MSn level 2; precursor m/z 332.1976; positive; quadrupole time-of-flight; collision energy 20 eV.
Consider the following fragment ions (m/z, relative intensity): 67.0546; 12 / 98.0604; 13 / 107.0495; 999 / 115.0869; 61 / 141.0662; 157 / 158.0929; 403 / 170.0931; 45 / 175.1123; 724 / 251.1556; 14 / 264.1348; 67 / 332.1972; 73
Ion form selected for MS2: [M+H]+. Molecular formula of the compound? C18H25N3O3. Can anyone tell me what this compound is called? N1-{[2-(cyclopentyloxy)phenyl]methyl}pyrrolidine-1,3-dicarboxamide. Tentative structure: NC(=O)C1CCN(C(=O)NCc2ccccc2OC2CCCC2)C1.
